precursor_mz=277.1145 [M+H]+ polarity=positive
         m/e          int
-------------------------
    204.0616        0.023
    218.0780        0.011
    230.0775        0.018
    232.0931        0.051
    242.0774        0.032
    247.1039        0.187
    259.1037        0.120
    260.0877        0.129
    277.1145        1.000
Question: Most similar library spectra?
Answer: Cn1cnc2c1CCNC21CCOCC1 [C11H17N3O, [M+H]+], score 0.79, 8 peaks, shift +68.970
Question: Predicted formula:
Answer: C15H14F2N2O
Question: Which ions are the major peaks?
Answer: 260.0877 C15H12F2NO+, 259.1037 C15H13F2N2+, 247.1039 C14H13F2N2+, 242.0774 C15H10F2N+, 232.0931 C14H12F2N+
Question: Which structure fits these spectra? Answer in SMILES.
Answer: NC1CCOC1c1cncc(-c2cc(F)cc(F)c2)c1
Question: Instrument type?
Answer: Orbitrap ID-X
Question: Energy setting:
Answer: 20% (normalized)
